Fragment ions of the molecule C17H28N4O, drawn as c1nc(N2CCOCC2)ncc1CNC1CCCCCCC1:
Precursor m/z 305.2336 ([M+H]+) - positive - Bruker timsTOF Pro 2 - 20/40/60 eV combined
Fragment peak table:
m/z (Th),Rel. Int.,label
68.0501,5,C4H6N+
69.0690,6,C5H9+
77.0368,10,
94.0542,7,C5H6N2+
94.0666,3,
95.0590,8,
126.1276,7,C8H16N+
151.0880,7,
178.0990,21,C9H12N3O+
179.0595,2,
180.1140,100,C9H14N3O+
305.2380,12,C17H29N4O+
CCS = 248.4
